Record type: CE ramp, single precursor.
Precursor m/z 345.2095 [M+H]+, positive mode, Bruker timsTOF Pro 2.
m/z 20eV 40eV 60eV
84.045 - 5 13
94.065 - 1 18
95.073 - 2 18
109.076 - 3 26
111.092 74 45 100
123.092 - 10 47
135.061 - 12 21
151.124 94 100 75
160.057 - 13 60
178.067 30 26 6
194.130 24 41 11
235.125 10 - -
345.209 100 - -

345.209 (C19H26FN4O+) rules the low-energy spectrum, and 111.092 (C6H11N2+) rules the high-energy one.
fragments	194.130 C10H16N3O+; 178.067 C10H9FNO+; 160.057 C10H7FN+; 135.061 C9H8F+; 123.092 C7H11N2+; 111.092 C6H11N2+; 109.076 C6H9N2+; 94.065 C6H8N+
formula	C19H25FN4O
smiles	CCC(NC(=O)N1CCc2cc(F)ccc2C1)c1c(C)nn(C)c1C
